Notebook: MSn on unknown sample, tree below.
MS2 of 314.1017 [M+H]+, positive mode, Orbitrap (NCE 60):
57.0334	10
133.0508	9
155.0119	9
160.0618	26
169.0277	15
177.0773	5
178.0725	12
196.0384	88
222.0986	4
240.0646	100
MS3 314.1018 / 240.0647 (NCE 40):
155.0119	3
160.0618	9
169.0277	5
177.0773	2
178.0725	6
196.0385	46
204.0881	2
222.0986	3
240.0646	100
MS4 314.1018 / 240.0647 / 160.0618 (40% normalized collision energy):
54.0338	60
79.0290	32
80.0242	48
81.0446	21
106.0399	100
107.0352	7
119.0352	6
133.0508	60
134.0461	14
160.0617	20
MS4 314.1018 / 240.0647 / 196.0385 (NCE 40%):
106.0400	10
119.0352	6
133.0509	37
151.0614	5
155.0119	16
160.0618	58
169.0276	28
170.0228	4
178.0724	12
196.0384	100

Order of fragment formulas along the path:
C12H17ClN5O3+, minus C3H6O2 gives C9H11ClN5O+, minus C2H5ClO gives C7H6N5+
C12H17ClN5O3+, minus C3H6O2 gives C9H11ClN5O+, minus C2H4O gives C7H7ClN5+
{"formula": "C12H16ClN5O3", "name": "3-[6-chloro-8-(4-morpholinyl)-3H-purin-3-yl]-1,2-propanediol", "smiles": "OCC(O)Cn1cnc(Cl)c2nc(N3CCOCC3)nc1-2"}
